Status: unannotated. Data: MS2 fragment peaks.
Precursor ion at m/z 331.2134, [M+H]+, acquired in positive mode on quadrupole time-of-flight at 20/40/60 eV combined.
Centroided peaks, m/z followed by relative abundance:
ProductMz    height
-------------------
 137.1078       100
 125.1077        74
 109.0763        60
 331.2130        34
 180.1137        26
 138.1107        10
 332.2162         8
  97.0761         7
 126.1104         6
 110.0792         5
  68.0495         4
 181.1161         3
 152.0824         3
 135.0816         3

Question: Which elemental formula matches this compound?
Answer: C18H26N4O2
Question: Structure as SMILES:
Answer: CCn1nc(C)c(CNC(=O)NCCc2ccccc2OC)c1C
